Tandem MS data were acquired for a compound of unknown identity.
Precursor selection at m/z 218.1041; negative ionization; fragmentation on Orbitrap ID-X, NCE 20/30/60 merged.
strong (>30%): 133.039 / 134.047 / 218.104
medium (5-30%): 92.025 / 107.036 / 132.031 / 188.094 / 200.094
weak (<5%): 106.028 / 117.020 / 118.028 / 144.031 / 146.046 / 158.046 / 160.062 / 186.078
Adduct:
[M-H]-
Which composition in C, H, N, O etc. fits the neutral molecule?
C10H13N5O
Structure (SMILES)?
CC(=CCNc1ncnc2nc[nH]c12)CO
Name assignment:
trans-Zeatin
